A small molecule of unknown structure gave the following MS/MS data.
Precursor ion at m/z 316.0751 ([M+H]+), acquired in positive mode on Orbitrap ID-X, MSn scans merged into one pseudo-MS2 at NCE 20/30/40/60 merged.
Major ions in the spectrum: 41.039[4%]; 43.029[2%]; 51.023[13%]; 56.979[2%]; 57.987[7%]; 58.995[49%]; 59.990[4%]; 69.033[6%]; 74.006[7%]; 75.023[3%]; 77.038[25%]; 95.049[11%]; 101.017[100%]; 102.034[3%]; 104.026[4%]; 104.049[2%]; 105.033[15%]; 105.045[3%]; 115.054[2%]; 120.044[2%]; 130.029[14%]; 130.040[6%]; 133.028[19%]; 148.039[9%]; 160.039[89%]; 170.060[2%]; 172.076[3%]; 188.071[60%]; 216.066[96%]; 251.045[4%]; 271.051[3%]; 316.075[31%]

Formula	C15H13N3O3S
Smiles	O=C(CCCN1C(=O)c2ccccc2C1=O)Nc1nccs1
Name	4-(1,3-dioxo-2,3-dihydro-1H-isoindol-2-yl)-N-(1,3-thiazol-2-yl)butanamide
